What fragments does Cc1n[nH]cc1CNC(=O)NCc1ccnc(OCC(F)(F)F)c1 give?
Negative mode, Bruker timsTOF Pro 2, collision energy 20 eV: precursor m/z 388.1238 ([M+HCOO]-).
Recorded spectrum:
[342.1185,100.0]
[299.1129,5.3]
[248.0660,99.5]
